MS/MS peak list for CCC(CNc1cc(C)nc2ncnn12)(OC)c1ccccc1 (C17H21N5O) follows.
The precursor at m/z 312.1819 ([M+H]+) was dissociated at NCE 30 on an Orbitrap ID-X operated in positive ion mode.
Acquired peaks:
109.0508 [49]  131.0855 [58](C10H11+)  150.0773 [235](C6H8N5+)  163.0977 [50]  196.1118 [56]  198.1026 [27]  225.1136 [104]  280.1557 [999](C16H18N5+)
